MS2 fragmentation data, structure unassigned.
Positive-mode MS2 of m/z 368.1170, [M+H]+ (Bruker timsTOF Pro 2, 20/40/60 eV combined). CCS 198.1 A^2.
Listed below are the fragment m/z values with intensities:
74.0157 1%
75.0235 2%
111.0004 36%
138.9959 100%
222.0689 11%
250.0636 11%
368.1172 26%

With [M+H]+ as the ion type, we get M = 368.1170 - 1.0073 = 367.1097.
formula_candidates=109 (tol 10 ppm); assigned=C20H18ClN3O2; error=+2.6 ppm; rdbe=13
Here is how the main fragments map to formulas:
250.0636 C13H13ClNO2+, loss of C7H6N2
222.0689 C12H13ClNO+, loss of C8H6N2O
138.9959 C7H4ClO+, loss of C13H15N3O
111.0004 C6H4Cl+, loss of C14H15N3O2
Fragment-to-structure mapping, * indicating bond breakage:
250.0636 *C(=O)C1CCN(C(=O)c2ccc(Cl)cc2)CC1
222.0689 *C1CCN(C(=O)c2ccc(Cl)cc2)CC1
138.9959 *C(=O)c1ccc(Cl)cc1
111.0004 *c1ccc(Cl)cc1
Identified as N#Cc1ccc(NC(=O)C2CCN(C(=O)c3ccc(Cl)cc3)CC2)cc1 (molecular formula C20H18ClN3O2).
